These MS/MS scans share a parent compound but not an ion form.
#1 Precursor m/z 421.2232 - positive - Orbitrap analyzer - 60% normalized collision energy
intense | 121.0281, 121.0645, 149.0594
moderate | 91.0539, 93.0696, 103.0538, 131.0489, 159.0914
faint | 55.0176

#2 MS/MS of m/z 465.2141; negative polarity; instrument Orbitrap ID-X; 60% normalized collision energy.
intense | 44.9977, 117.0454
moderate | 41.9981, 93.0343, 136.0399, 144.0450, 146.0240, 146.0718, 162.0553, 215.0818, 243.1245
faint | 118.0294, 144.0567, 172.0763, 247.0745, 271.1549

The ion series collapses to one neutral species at 420.2159 from 421.2232 as [M+H]+, 420.2159 from 465.2141 as [M+HCOO]-.
FORMULA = C24H28N4O3
FRAGMENTS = from the [M+HCOO]- precursor, 215.0818 C12H11N2O2-, 162.0553 C9H8NO2-, 146.0718 C8H8N3-, 144.0450 C9H6NO-, 117.0454 C7H5N2-
SMILES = CCOc1ccccc1C(=O)N1CCCC1C(=O)NCc1nc2ccccc2n1CC
